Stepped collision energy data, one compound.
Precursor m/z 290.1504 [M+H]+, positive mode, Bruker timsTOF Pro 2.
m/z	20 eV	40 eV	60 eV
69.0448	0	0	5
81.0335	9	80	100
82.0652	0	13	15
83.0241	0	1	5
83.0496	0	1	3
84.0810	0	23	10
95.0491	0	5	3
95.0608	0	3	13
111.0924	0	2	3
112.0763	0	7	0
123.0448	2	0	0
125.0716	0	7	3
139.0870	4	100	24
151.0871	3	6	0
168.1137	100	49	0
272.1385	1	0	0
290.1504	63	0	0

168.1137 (C8H14N3O+) dominates at low energy and 81.0335 (C5H5O+) at high energy.
What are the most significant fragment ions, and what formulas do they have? 168.1137 C8H14N3O+; 139.0870 C7H11N2O+; 95.0608 C5H7N2+; 84.0810 C5H10N+; 82.0652 C5H8N+; 81.0335 C5H5O+
So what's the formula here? C15H19N3O3
Substance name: 3-(furan-2-yl)-1-[3-(3-methyl-1,2,4-oxadiazol-5-yl)piperidin-1-yl]propan-1-one
Putative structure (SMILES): Cc1noc(C2CCCN(C(=O)CCc3ccco3)C2)n1
